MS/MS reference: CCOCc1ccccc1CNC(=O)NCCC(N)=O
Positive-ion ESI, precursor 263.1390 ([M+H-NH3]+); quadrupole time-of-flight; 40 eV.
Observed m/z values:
77.039 60 = C6H5+, 91.054 444 = C7H7+, 93.070 288 = C7H9+, 103.054 96 = C8H7+, 105.070 727 = C8H9+, 117.058 103 = C8H7N+, 118.065 407 = C8H8N+, 119.050 145 = C8H7O+
120.081 570 = C8H10N+, 128.049 65 = C9H6N+, 132.081 58 = C9H10N+, 146.060 1000 = C9H8NO+
CCS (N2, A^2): 156.3
